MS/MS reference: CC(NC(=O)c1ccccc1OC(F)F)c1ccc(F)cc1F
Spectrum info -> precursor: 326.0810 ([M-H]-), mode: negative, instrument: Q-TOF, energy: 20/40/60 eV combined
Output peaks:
dominant, >30%:
118.030 [C7H4NO-]; 238.068 [C15H9FNO-]; 276.084 [C15H12F2NO2-]
intermediate, 5-30%:
93.015; 93.035 [C6H5O-]; 113.021 [C6H3F2-]; 162.036 [C9H5FNO-]; 256.078 [C15H11FNO2-]
Collision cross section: 168.6
